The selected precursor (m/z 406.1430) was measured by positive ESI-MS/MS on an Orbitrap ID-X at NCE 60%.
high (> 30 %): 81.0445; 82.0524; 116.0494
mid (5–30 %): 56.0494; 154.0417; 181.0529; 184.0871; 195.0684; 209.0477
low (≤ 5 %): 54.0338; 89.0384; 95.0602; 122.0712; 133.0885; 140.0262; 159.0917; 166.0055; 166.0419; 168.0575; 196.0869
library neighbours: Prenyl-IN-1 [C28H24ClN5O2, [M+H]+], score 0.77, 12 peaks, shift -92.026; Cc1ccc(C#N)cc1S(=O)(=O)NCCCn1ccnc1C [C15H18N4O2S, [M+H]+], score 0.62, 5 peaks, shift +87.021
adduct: [M+H]+
neutral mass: 405.1356
candidate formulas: C22H20ClN5O (+0.2 ppm), C16H25Cl2F4N3 (-1.1 ppm), C22H19F4NO2 (+1.3 ppm), C18H26F2NO3PS (+4.5 ppm); 74 CHNOPSFCl formulas within 5 ppm
formula: C22H20ClN5O
precursor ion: C22H21ClN5O+
class: Piperazines
smiles: N#Cc1ccc(Cn2cncc2CN2CCN(c3cccc(Cl)c3)C(=O)C2)cc1
